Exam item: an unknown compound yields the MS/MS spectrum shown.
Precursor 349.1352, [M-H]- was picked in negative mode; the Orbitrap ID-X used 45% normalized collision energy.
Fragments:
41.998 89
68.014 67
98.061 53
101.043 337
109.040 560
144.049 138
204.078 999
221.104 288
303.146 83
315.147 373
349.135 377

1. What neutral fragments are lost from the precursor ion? H2S (hydrogen sulfide) to 315.147
2. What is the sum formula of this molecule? C16H22N4O3S
3. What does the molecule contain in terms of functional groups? amide, thioether, pyrrolidine, pyrimidine
4. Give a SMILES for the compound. C1(NC(=O)C2CCCSC2)CCN(C(=O)c2cc(=O)[nH]c(C)n2)C1
